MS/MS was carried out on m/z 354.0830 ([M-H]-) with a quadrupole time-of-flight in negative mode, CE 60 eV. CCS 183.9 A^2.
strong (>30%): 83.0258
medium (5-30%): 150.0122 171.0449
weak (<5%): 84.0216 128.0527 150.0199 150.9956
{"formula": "C16H16ClF2N3O2", "precursor_ion": "C16H15ClF2N3O2-", "smiles": "Cc1nc(C(NC(=O)C2CCC(F)(F)C2)c2ccc(Cl)cc2)no1"}
